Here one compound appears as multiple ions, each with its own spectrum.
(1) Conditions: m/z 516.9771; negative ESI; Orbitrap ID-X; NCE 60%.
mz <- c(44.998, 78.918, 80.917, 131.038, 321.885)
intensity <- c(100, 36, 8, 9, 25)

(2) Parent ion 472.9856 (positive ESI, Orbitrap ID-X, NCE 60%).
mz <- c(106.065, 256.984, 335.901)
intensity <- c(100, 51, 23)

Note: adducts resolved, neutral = 471.9789 from 516.9771 as [M+HCOO]-, 471.9783 from 472.9856 as [M+H]+.
FORMULA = C21H18Br2N2O
FRAGMENTS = from the [M+H]+ precursor, 335.901 C13H8Br2N+, 256.984 C13H8BrN+, 106.065 C7H8N+
NAME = P7C3
SMILES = OC(CNc1ccccc1)Cn1c2ccc(Br)cc2c2cc(Br)ccc21
